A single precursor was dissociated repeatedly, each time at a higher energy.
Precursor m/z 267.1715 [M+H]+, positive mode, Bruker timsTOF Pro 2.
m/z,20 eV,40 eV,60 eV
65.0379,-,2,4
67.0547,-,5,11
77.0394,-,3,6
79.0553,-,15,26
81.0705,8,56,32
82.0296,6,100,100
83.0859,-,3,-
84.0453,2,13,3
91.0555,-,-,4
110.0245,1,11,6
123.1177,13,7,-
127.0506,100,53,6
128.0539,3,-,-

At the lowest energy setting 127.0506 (C5H7N2O2+) is the base peak; at the highest, 82.0296 (C4H4NO+) is.
1. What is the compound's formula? C14H22N2O3
2. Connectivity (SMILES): Cc1cc(C(=O)NC(C)(CO)C2CCCCC2)on1
